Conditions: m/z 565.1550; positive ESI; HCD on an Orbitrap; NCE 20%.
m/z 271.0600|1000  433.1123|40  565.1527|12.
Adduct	[M+H]+
Candidate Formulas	C20H26F6N4O6S (0.0 ppm), C25H30Cl2N6O3S (0.0 ppm), C20H32ClF6O7P (-0.2 ppm), C26H28O14 (-0.3 ppm), C21H28F4O13 (+2.0 ppm); 390 CHNOPSFCl formulas within 5 ppm
Formula	C26H28O14
Rdbe	13
Class	Flavonoids / Flavonoid glycosides
Np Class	Shikimates and Phenylpropanoids; Flavonoids; Flavones
Name	apiin
Smiles	O=c1cc(-c2ccc(O)cc2)oc2cc(OC3OC(CO)C(O)C(O)C3OC3OCC(O)(CO)C3O)cc(O)c12
Reported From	Petroselinum crispum, Linum salsoloides, among others
